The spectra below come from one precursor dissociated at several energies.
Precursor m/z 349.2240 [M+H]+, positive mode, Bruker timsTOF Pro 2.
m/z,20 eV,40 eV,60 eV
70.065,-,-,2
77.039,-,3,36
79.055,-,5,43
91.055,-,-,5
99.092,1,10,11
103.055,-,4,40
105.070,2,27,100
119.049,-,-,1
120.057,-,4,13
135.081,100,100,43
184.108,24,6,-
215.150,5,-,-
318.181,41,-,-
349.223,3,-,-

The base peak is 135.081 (C9H11O+) when the collision energy is low and 105.070 (C8H9+) when it is high.
formula: C18H28N4O3
smiles: CNC(=O)NC(=O)CCN1CCN(C(C)c2ccccc2OC)CC1
